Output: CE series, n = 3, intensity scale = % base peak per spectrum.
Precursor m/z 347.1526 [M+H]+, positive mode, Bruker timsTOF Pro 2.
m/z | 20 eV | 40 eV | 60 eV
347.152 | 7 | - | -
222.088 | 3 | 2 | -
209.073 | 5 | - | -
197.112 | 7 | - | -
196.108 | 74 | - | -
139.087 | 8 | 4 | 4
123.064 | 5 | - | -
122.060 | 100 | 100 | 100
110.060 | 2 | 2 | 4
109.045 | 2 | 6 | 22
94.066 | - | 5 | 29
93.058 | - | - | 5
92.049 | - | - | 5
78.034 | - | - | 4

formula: C17H19FN4O3
smiles: COc1ccc(CNC(=O)CNC(=O)NCc2ccc(F)cc2)cn1
